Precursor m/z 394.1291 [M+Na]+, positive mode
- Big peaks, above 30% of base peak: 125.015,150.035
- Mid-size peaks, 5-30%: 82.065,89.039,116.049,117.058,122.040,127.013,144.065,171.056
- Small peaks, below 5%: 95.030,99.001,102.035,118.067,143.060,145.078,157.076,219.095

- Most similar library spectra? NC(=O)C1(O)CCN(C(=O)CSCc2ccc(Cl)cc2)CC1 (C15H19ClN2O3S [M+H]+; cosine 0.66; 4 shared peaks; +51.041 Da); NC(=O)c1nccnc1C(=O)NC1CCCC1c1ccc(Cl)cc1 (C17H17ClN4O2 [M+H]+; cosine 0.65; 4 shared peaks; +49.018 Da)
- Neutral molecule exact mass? 371.1394
- Which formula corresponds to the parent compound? C18H18FN5O3
- MS2 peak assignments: 171.056 C10H7N2O+; 150.035 C8H5FNO+; 82.065 C5H8N+
- Neutral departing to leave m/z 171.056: C8H11FN3NaO2
- Putative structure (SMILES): O=C(NC1CC1)c1noc(C2CCCN2Cc2nc3cc(F)ccc3o2)n1
- Instrument: Bruker timsTOF Pro 2
- Energy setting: 60 eV
- Collision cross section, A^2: 192.4
